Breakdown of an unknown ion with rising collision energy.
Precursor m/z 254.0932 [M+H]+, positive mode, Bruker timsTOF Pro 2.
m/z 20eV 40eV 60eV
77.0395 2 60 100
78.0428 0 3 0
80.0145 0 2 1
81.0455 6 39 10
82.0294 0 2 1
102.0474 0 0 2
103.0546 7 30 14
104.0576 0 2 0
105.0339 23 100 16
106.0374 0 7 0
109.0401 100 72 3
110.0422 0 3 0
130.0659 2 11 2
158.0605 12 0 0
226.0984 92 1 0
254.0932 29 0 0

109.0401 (C5H5N2O+) is most intense at low collision energy but is overtaken by 77.0395 (C6H5+) at high collision energy.
Question: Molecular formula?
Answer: C14H11N3O2
Question: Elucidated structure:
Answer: C(c1cc(-c2ccccc2)on1)n1ncccc1=O
